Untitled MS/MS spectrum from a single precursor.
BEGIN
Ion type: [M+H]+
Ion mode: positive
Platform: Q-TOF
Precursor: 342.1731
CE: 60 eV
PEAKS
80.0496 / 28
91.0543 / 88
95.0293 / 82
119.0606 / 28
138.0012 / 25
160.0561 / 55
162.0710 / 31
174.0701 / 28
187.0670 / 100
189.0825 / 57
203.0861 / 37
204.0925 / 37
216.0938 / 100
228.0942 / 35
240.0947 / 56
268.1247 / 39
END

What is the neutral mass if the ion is [M+H]+? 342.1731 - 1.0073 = 341.1658 Da.
Got 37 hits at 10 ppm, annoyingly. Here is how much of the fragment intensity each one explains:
C15H21F2N5O2 -1.5 ppm, 68%
C12H28ClN5O2S +1.8 ppm, 70%
C18H20FN5O +1.9 ppm, 97%
C11H28N5O3PS +2.3 ppm, 73%
C13H23N7O2S +7.1 ppm, 90%
In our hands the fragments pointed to C18H20FN5O: +1.9 ppm, RDBE 11.
Diagnostic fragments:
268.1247 C16H15FN3+, loss of C2H6N2O
240.0947 C14H11FN3+, loss of C4H10N2O
228.0942 C13H11FN3+, loss of C5H10N2O
216.0938 C12H11FN3+, loss of C6H10N2O
204.0925 C11H11FN3+, loss of C7H10N2O
189.0825 C11H10FN2+, loss of C7H11N3O
187.0670 C11H8FN2+, loss of C7H13N3O
95.0293 C6H4F+, loss of C12H17N5O
80.0496 C5H6N+, loss of C13H15FN4O
The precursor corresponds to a C18H20FN5O species with structure Cc1cc(-c2cccc(F)c2)nnc1N1CCC2C(C1)NC(=O)N2C.
